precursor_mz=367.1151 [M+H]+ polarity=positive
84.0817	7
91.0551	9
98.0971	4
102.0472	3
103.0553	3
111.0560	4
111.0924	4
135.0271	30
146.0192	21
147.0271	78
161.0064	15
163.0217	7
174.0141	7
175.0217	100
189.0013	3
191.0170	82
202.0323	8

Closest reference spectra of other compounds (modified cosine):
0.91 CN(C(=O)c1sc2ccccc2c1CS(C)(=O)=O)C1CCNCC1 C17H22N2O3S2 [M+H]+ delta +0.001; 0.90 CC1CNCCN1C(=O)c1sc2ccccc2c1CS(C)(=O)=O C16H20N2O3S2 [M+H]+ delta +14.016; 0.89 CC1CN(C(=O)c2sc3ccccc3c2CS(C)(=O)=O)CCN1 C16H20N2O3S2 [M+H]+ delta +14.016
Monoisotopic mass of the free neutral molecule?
366.1072
What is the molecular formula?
C17H22N2O3S2
Identify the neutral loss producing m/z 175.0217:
C7H16N2O2S
Hallmark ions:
84.0817 = tetrahydropyridinium (piperidine type)
Translate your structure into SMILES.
S(C)(=O)(=O)Cc1c(C(=O)N2CCCC(NC)C2)sc2ccccc12
Name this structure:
1-[3-(methanesulfonylmethyl)-1-benzothiophene-2-carbonyl]-N-methylpiperidin-3-amine
MS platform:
Bruker timsTOF Pro 2
CE:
60 eV
CCS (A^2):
177.4
